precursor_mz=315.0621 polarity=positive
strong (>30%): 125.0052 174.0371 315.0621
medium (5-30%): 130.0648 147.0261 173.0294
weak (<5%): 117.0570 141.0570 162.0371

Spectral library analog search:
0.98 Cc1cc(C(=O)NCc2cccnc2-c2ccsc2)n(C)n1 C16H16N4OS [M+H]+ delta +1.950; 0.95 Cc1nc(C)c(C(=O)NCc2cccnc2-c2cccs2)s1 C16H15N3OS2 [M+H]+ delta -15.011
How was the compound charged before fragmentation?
[M+H]+
Which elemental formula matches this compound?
C16H14N2OS2
Looking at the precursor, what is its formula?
C16H15N2OS2+
Report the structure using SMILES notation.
Cc1csc(C(=O)NCc2cccnc2-c2cccs2)c1
Which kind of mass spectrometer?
Orbitrap ID-X
Collision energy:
stepped or merged NCE 20/30/45/60
